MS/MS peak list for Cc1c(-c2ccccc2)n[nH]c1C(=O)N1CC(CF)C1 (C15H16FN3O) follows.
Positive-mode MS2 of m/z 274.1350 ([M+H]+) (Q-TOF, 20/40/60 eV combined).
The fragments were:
peakList = [(185.0718, 999, "C11H9N2O+"), (103.0549, 183), (274.1359, 163, "C15H17FN3O+"), (130.0658, 135), (128.0619, 67), (77.0398, 52), (104.0519, 46, "C4H7FNO+"), (140.0501, 37), (127.0545, 20)]
